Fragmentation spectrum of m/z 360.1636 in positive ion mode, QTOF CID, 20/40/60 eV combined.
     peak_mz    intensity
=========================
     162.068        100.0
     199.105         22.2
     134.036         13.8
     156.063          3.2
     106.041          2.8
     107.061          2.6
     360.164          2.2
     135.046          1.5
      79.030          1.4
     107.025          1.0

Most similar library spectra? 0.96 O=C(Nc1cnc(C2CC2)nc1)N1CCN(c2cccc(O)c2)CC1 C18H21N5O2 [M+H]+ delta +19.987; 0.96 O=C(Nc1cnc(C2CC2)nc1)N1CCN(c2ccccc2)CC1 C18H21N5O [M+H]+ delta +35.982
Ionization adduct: [M+H]+
Chemical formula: C18H19F2N5O
Which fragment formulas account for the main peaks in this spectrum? 199.105 C10H13F2N2+; 162.068 C8H8N3O+; 156.063 C8H8F2N+; 134.036 C6H4N3O+
Structural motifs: aniline nitrogen; urea; benzene ring; piperazine; pyrimidine; aryl fluoride
Suggested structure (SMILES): O=C(Nc1cnc(C2CC2)nc1)N1CCN(c2cc(F)ccc2F)CC1
Compound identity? N-(2-cyclopropylpyrimidin-5-yl)-4-(2,5-difluorophenyl)piperazine-1-carboxamide
